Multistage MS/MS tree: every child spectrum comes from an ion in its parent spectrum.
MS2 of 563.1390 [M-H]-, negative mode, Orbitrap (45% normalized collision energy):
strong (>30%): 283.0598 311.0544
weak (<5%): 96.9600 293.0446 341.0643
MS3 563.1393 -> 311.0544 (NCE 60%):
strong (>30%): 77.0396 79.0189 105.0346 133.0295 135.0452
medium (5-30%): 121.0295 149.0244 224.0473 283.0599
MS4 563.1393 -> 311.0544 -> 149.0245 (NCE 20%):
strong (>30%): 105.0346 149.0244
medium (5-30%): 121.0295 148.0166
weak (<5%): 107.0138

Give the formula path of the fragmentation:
C26H27O14- -(C9H16O8)-> C17H11O6- -(C9H6O3)-> C8H5O3-
Give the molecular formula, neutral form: C26H28O14. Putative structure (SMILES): O=c1c(-c2ccc(O)cc2)coc2c(C3OC(CO)C(O)C(OC4OCC(O)C(O)C4O)C3O)c(O)cc(O)c12.
